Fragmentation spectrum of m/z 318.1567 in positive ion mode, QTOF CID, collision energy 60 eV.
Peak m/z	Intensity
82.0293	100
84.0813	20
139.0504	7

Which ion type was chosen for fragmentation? [M+H]+. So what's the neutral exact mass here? 317.1488. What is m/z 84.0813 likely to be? C5H10N+. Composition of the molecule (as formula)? C15H19N5O3. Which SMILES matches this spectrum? Cn1c(=O)ccn(CC(=O)N2CCCC(n3cccn3)C2)c1=O.
